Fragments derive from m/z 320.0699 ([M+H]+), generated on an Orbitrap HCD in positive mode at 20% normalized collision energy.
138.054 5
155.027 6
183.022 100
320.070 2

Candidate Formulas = C14H13N3O4S (-0.2 ppm), C12H15FNO6P (+1.6 ppm), C11H17ClF3NO2S (+1.8 ppm), C6H13Cl2F2N9 (-4.0 ppm); 36 CHNOPSFCl formulas within 5 ppm
Formula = C14H13N3O4S
Fragments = 183.022 C7H7N2O2S+; 155.027 C6H7N2OS+; 138.054 C7H8NO2+
Groups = amide, thioether, benzene ring, pyrimidine
Smiles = c1(=O)cc(C)[nH]c(SCC(=O)Nc2ccc3c(c2)OCO3)n1
